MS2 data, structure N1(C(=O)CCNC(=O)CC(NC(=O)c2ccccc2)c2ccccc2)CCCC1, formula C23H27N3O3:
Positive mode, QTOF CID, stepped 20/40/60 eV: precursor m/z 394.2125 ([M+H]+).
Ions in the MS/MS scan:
72.0812 34 C4H10N+
98.0609 22 C5H8NO+
103.0551 24 C8H7+
105.0343 75 C7H5O+
126.0923 71 C7H12NO+
131.0502 77 C9H7O+
143.1189 100 C7H15N2O+
169.0982 66 C8H13N2O2+
202.0868 24 C12H12NO2+
210.0917 24 C14H12NO+
273.1602 24 C16H21N2O2+
394.2133 39 C23H28N3O3+
Collision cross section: 201.2
